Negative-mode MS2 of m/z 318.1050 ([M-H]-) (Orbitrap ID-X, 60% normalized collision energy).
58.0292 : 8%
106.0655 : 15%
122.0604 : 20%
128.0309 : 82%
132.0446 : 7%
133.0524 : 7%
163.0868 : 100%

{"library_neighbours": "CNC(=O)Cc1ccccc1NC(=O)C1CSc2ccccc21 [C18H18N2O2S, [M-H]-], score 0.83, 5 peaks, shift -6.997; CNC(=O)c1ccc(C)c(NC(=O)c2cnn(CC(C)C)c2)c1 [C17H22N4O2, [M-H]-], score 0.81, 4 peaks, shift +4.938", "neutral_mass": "319.1132", "formula": "C16H15F2N3O2", "fragments": "163.0868 C9H11N2O-, 133.0524 C8H7NO-, 132.0446 C8H6NO-, 128.0309 C6H4F2N-, 122.0604 C7H8NO-, 106.0655 C7H8N-, 58.0292 C2H4NO-", "smiles": "CNC(=O)Cc1ccc(NC(=O)Nc2c(F)cccc2F)cc1"}
